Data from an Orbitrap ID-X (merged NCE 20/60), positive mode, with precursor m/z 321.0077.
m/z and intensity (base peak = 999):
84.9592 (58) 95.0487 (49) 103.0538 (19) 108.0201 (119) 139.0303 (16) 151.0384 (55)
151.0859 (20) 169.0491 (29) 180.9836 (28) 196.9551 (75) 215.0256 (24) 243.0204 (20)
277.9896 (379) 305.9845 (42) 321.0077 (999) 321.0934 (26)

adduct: [M+H]+
formula: C16H10Cl2O3
fragments: 305.9845 C15H8Cl2O3+, 277.9896 C14H8Cl2O2+
smiles: COc1ccc2c(=O)cc(-c3ccc(Cl)cc3Cl)oc2c1
